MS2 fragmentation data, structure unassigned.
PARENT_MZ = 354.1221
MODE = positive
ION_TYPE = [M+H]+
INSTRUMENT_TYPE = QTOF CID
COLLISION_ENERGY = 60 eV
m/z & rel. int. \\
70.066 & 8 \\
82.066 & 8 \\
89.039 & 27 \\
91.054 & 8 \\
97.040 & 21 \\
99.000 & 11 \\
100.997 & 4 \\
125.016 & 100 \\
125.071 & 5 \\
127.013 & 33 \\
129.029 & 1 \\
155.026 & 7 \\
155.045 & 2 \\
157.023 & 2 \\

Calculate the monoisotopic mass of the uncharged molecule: 353.1142
What's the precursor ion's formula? C16H21ClN3O4+
Base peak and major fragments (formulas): 125.016 C7H6Cl+; 99.000 C5H4Cl+; 97.040 C4H5N2O+; 89.039 C7H5+; 70.066 C4H8N+
Note: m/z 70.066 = C4H8N+
Loss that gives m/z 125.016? C9H15N3O4
Which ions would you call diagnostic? 125.016 = chlorobenzyl, 91.054 = benzyl/tropylium
Elemental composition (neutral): C16H20ClN3O4
Total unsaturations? 8
Substructure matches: lactam; methoxy; urea; benzene ring; piperidine; aryl chloride
Q: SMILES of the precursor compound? COc1ccc(Cl)cc1CNC(=O)N1CCC2(CC1)NC(=O)CO2
